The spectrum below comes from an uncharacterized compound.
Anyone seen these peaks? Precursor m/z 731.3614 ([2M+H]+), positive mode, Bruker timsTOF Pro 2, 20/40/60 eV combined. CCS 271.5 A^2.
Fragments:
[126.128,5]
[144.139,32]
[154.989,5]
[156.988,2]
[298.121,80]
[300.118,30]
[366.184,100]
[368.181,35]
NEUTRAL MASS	365.1758
PRECURSOR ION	C40H57Cl2N2O6+
FORMULA	C20H28ClNO3
GROUPS	amide, alcohol, benzene ring, pyrrolidine, aryl chloride
SMILES	CCCC1(CO)CCN(C(=O)c2cc(Cl)ccc2OC2CCCC2)C1
